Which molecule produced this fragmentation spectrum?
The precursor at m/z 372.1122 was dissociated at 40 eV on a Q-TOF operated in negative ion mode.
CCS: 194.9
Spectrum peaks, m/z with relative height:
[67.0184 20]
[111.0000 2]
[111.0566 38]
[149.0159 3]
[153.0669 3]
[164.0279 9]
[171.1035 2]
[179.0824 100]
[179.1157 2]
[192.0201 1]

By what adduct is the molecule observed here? [M-H]-
Based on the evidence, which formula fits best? C19H20ClN3O3
Q: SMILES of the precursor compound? O=C(NC1CCc2c(Cl)cccc21)N1CCN(C(=O)c2ccco2)CC1
